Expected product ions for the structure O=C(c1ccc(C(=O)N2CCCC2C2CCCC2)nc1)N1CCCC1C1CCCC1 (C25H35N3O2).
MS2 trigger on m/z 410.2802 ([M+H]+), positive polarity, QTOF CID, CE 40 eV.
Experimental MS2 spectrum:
mz_array <- c(81.0700, 166.1235, 243.1500, 271.1446, 288.1714, 300.1711, 392.2702, 410.2803)
intensity_array <- c(0.630, 1.000, 0.891, 0.310, 0.379, 0.402, 0.251, 0.596)
